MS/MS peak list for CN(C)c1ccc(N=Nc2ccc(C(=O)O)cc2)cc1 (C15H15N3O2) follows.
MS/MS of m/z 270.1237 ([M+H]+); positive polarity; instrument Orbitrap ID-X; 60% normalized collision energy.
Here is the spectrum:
65.038:100 119.060:7[C7H7N2+] 120.081:57[C8H10N+] 121.028:8[C7H5O2+] 121.089:16[C8H11N+] 133.076:24[C8H9N2+]
